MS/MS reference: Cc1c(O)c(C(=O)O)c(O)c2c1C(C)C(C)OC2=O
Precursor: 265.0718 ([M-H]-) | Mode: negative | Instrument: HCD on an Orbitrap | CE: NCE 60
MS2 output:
mz,intensity
41.0032,48
79.0189,15
133.0659,14
133.1024,13
135.0452,24
135.0816,15
147.0453,67
148.0531,27
149.0609,26
159.0452,18
161.0609,22
162.0687,26
175.0764,14
177.0557,18
177.0920,100
191.0348,28
203.0346,27
203.0710,14
221.0814,46
247.0603,19
